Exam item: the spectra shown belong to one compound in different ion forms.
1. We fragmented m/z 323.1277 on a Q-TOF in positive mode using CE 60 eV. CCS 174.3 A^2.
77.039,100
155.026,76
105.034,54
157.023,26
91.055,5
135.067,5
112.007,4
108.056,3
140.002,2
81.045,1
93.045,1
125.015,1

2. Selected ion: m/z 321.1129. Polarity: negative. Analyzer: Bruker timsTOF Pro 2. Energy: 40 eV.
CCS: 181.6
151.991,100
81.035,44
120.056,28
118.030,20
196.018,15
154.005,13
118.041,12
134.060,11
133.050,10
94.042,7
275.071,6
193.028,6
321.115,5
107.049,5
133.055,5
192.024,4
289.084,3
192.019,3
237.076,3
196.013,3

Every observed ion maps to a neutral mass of 322.1204 from 323.1277 as [M+H]+, 322.1202 from 321.1129 as [M-H]-.
{"formula": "C15H19ClN4O2", "fragments": "from the [M-H]- precursor, 154.005 C7H5ClNO-; 151.991 C7H3ClNO-; 120.056 C6H6N3-; 118.030 C7H4NO-; 81.035 C5H5O-", "name": "5-[(2S,4R)-1-[(3-chloro-4-methoxyphenyl)methyl]-4-methoxypyrrolidin-2-yl]-1H-1,2,4-triazole", "smiles": "COc1ccc(CN2CC(OC)CC2c2ncn[nH]2)cc1Cl"}
